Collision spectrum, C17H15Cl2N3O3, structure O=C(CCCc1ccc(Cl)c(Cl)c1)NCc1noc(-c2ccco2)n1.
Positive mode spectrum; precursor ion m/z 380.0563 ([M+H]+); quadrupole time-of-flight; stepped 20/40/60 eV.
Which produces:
95.013 13%
158.977 55%
162.023 15%
166.062 100%
215.003 21%
